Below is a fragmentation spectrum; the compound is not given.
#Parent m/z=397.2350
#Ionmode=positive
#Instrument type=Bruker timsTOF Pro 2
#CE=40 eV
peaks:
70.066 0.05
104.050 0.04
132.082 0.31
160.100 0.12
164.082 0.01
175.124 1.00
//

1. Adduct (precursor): [M+H]+
2. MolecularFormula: C21H28N6O2
3. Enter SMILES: O=C1C(NC(=O)CCN2CCN(c3ccccc3)CC2)CCN1c1cnn(C)c1
